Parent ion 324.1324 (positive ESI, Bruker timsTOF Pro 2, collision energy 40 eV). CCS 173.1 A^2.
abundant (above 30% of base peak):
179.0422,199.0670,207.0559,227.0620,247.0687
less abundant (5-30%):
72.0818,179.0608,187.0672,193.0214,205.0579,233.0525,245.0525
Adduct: [M+H]+
Formula: C16H16F3N3O
Smiles: N#Cc1cc(NCC2CC(=O)N(C3CC3)C2)ccc1C(F)(F)F
